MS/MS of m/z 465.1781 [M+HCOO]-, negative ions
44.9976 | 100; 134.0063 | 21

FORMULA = C23H24N4O4
SMILES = COc1ccc(CCNC(=O)Cn2c(-c3nnc(C)o3)cc3ccccc32)cc1OC
INSTRUMENT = Orbitrap ID-X
COLLISION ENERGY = NCE 60
